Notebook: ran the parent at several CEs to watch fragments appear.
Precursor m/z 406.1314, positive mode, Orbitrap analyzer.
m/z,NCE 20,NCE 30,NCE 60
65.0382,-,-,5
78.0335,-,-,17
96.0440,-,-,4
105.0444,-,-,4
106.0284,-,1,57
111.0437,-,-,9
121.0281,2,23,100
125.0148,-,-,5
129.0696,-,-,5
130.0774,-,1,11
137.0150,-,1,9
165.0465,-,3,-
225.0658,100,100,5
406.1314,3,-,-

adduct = [M+H]+
fragments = 225.0658 C13H9N2O2+, 130.0774 C10H10+, 106.0284 C6H4NO+, 78.0335 C5H4N+
formula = C23H20ClN3O2
smiles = O=C(NCC1(c2ccc(Cl)cc2)CC1)c1ccc(NC(=O)c2ccncc2)cc1
